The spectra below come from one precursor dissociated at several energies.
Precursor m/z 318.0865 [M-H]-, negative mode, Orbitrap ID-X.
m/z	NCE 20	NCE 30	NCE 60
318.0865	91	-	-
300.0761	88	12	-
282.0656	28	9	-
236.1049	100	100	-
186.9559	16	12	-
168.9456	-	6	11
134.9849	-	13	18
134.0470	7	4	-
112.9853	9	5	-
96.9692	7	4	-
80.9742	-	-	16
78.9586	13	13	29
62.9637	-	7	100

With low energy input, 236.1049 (C9H19NO4P-) is the prominent product ion; with high energy input, 62.9637 (O2P-) is.
Proposed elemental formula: C9H23NO7P2. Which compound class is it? Organic acids and derivatives > Organic phosphonic acids and derivatives > Bisphosphonates. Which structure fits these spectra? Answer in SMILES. N(C)(CCCCC)CCC(O)(P(=O)(O)O)P(=O)(O)O. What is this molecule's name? Ibandronic Acid.
